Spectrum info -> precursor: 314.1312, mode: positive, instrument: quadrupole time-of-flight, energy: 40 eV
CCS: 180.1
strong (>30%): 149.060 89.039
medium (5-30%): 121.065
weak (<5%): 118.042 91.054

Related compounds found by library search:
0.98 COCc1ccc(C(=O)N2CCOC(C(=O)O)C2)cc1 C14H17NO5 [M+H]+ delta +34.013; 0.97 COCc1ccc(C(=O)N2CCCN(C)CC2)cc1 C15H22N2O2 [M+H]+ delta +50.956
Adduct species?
[M+H]+
Neutral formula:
C17H16FN3O2
Annotated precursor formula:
C17H17FN3O2+
Determine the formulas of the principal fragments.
149.060 C9H9O2+; 121.065 C8H9O+; 89.039 C7H5+
What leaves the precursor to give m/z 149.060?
C8H8FN3
Give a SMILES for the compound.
COCc1ccc(C(=O)NCc2nc3cc(F)ccc3[nH]2)cc1
Compound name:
N-[(5-fluoro-1H-1,3-benzodiazol-2-yl)methyl]-4-(methoxymethyl)benzamide
